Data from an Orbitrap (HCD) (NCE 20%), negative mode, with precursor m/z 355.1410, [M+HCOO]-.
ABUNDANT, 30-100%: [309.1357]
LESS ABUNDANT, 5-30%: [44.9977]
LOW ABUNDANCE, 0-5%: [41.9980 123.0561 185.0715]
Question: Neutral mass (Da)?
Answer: 310.1430
Question: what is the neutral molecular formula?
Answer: C17H18N4O2
Question: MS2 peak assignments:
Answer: 309.1357 C17H17N4O2-
Question: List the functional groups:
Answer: amide, benzene ring, indole
Question: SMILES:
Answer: Cc1ccc(=O)n(CC(=O)NCCc2c[nH]c3ccccc23)n1
